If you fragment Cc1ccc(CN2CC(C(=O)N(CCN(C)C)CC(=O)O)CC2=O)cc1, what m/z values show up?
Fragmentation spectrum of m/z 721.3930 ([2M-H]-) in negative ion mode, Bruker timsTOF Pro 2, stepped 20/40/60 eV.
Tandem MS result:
(145.0983 4) = C6H13N2O2-; (183.1139 6) = C9H15N2O2-; (186.0922 5) = C12H12NO-; (214.0874 13) = C13H12NO2-; (216.1029 4) = C13H14NO2-; (316.2027 5) = C18H26N3O2-; (360.1943 100) = C19H26N3O4-
Collision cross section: 262.6
